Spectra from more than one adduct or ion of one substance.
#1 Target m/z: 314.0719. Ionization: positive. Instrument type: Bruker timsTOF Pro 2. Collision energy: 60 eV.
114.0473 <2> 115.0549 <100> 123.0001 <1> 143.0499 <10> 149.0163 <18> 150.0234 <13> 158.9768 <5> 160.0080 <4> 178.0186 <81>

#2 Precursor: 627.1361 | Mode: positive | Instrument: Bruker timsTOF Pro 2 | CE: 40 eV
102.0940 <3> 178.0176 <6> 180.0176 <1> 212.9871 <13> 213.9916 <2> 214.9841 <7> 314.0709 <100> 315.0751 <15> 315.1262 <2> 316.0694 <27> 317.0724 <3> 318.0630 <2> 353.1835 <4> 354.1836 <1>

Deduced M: 313.0646 from 314.0719 as [M+H]+, 313.0644 from 627.1361 as [2M+H]+.
1. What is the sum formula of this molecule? C15H17Cl2NO2
2. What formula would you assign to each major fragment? from the [2M+H]+ precursor, 314.0709 C15H18Cl2NO2+, 212.9871 C10H7Cl2O+
3. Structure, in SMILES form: O=C(NCC1CCOC1)C1CC1c1cccc(Cl)c1Cl
